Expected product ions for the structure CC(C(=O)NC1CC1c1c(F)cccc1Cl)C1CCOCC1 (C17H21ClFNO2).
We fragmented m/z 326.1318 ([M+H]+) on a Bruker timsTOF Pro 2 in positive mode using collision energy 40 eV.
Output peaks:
strong: [186.049, 169.022, 134.053, 97.065, 83.050]
medium: [150.073, 143.007, 133.045, 113.097, 95.086]
weak: [135.049, 131.073, 93.070, 83.086, 79.055]
CCS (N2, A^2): 174.8
